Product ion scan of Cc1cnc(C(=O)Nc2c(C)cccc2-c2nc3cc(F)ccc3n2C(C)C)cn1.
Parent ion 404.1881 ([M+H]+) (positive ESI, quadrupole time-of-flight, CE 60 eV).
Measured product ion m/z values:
344.132:100 328.100:6 276.092:5 268.090:57 251.086:8 241.100:5 240.094:8 225.082:19 224.075:37 223.067:5 210.060:15 93.045:49
CCS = 196.4
